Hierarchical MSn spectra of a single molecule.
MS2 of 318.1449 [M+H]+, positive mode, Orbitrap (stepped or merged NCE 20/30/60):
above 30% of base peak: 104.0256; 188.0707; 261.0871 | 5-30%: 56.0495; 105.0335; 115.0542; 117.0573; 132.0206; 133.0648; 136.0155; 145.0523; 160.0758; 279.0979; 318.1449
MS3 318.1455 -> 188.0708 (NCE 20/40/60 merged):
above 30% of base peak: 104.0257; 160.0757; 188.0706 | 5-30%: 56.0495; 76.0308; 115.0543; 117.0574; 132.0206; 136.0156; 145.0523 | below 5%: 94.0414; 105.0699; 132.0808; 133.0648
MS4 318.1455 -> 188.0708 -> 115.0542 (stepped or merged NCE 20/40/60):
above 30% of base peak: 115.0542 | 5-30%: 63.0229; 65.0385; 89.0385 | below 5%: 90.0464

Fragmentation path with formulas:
C16H20N3O4+ -(C5H10N2O2)-> C11H10NO2+
What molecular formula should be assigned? C16H19N3O4. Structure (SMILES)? NC(=O)C1CN(C(=O)c2ccc(C(=O)NC3CC3)cc2)CCO1. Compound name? 4-[4-(cyclopropylcarbamoyl)benzoyl]morpholine-2-carboxamide.
